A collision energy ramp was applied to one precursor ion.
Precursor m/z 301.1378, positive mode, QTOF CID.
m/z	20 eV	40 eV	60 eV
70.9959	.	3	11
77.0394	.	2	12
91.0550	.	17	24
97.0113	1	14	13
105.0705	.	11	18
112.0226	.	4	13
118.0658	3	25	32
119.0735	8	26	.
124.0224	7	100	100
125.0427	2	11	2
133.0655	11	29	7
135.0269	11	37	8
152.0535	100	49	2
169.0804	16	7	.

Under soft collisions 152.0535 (C8H10NS+) leads; under hard collisions 124.0224 (C6H6NS+) leads.
Question: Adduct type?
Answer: [M+H]+
Question: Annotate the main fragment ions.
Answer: 169.0804 C8H13N2S+, 152.0535 C8H10NS+, 135.0269 C8H7S+, 133.0655 C9H9O+, 124.0224 C6H6NS+, 119.0735 C8H9N+, 118.0658 C8H8N+, 112.0226 C5H6NS+
Question: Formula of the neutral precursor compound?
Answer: C17H20N2OS
Question: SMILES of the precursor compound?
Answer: c12ccccc1CC(O)C2NCc1cnc(C2CCC2)s1
